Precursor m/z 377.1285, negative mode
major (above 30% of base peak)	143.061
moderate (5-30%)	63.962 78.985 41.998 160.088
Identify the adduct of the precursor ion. [M-H]-. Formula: C17H22N4O4S. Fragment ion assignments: 160.088 C9H10N3-, 78.985 CH3O2S-, 63.962 O2S-, 41.998 CNO-. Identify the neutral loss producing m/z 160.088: C8H11NO4S. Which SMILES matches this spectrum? CC(NC(=O)N1CCOC2(CCS(=O)(=O)C2)C1)c1nc2ccccc2[nH]1. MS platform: Orbitrap ID-X. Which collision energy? NCE 60%.
